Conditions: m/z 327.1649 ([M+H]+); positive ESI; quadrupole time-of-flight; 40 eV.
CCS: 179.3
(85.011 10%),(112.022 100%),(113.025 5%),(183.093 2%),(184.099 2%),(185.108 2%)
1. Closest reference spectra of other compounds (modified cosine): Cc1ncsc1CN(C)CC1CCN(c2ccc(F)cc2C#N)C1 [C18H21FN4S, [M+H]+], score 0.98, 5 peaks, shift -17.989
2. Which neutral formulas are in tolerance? C18H22N4S (+3.4 ppm), C16H24FN2O2P (+5.2 ppm), C15H18N8O (-8.4 ppm); 37 CHNOPSFCl formulas within 10 ppm
3. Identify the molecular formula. C18H22N4S
4. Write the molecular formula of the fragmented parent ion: C18H23N4S+
5. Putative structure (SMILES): Cc1ncsc1CN(C)CC1CCN(c2ccc(C#N)cc2)C1
